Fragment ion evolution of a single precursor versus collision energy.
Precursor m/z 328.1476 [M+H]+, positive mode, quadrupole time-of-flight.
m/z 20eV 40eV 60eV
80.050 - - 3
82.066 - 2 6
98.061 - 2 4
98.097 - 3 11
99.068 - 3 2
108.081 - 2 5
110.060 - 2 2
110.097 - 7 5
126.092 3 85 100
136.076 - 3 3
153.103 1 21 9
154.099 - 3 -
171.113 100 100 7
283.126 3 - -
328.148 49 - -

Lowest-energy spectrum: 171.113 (C8H15N2O2+) on top. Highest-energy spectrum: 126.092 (C7H12NO+) on top.
1. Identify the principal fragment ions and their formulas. 171.113 C8H15N2O2+, 153.103 C8H13N2O+, 126.092 C7H12NO+, 98.097 C6H12N+
2. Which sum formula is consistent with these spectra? C15H19F2N3O3
3. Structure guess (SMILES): CC(C(=O)Nc1cc(F)ccc1F)N1CCCC(O)(C(N)=O)C1
